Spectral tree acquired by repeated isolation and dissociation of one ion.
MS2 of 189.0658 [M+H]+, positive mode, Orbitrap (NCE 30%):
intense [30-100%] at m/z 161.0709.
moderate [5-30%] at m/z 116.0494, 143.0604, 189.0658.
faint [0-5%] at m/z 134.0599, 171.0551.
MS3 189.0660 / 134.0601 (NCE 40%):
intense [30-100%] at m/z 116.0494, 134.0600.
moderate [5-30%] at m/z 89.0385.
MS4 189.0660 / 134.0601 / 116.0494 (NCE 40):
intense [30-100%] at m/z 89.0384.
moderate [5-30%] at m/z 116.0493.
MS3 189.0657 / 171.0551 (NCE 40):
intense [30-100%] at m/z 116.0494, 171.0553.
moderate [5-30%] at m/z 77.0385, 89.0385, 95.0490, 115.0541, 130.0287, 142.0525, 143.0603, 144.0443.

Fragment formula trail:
C10H9N2O2+, minus C2HNO gives C8H8NO+, minus H2O gives C8H6N+
C10H9N2O2+, minus H2O gives C10H7N2O+
{"formula": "C10H8N2O2", "smiles": "Nc1cc(C(=O)O)nc2ccccc12"}
